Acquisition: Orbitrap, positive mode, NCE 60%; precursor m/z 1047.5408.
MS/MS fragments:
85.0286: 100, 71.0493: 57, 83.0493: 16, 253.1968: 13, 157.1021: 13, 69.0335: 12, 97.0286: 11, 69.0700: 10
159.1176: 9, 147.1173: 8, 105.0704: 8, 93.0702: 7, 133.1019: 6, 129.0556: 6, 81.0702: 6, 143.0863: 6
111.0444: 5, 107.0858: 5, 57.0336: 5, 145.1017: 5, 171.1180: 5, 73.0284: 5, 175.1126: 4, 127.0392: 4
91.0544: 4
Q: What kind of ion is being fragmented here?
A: [M+H]+
Q: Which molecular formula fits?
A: C51H82O22
Q: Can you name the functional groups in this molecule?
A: alcohol, glycoside, steroid-type tetracycle
Q: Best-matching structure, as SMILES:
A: CC1CCC2(OC1)OC1CC3C4CC=C5CC(OC6OC(CO)C(OC7OC(CO)C(O)C(OC8OC(CO)C(O)C(O)C8O)C7O)C(O)C6OC6OC(C)C(O)C(O)C6O)CCC5(C)C4CCC3(C)C1C2C
Q: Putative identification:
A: Zingiberen newsaponin
